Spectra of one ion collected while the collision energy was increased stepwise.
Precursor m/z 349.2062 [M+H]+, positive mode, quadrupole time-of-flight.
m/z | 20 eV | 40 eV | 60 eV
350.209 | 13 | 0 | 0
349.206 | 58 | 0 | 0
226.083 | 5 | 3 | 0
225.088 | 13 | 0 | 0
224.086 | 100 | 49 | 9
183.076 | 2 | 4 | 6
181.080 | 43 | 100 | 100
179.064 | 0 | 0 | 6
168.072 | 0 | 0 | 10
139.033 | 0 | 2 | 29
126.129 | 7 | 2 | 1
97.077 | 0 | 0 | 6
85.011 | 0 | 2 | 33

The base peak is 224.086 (C10H14N3OS+) when the collision energy is low and 181.080 (C9H13N2S+) when it is high.
{"fragments": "224.086 C10H14N3OS+; 181.080 C9H13N2S+; 168.072 C8H12N2S+; 139.033 C6H7N2S+", "formula": "C18H28N4OS", "smiles": "O=C(NCCc1csc(N2CCCC2)n1)N1CCC2(CCCC2)C1"}
